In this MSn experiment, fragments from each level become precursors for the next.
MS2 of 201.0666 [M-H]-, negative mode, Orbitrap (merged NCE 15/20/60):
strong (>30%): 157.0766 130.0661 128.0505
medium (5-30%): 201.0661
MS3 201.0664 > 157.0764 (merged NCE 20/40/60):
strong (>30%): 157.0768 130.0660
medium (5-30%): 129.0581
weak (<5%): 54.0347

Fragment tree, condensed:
C11H9N2O2- -(CO2)-> C10H9N2-
Assigned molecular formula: C11H10N2O2
SMILES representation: O=C(O)Cc1cnn(-c2ccccc2)c1
